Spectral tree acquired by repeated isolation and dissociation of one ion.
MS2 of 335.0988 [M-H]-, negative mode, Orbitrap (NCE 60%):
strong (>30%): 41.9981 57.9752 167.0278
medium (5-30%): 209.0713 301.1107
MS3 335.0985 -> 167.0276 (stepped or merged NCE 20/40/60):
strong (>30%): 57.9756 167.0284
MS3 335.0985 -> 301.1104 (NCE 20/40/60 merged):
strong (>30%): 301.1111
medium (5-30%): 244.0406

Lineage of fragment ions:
C17H20ClN2OS- -(H2S)-> C17H18ClN2O-
{"formula": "C17H21ClN2OS", "smiles": "CCCCCc1c(C)[nH]c(SCc2ccccc2Cl)nc1=O"}
